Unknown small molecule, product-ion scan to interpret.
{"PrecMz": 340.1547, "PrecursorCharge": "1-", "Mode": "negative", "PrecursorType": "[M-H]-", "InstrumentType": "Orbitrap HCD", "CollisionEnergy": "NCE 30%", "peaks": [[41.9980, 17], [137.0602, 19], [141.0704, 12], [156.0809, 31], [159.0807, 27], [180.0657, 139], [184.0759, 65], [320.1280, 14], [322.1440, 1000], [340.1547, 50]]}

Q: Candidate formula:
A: C20H23NO4
Q: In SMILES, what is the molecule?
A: c1ccc2c(c1)CC(O)(CNC(=O)c1cc(OC)cc(OC)c1)CC2
